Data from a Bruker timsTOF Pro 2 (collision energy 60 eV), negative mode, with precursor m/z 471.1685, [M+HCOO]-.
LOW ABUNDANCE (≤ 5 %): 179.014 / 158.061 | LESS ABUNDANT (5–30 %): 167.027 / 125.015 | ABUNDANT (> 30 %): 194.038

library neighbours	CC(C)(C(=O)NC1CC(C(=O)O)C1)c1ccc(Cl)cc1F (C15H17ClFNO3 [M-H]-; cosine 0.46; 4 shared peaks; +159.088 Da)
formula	C24H27ClN2O3
smiles	COCc1ccc(C(=O)N2CCC3(CC(NC(=O)c4ccc(C)c(Cl)c4)C3)C2)cc1
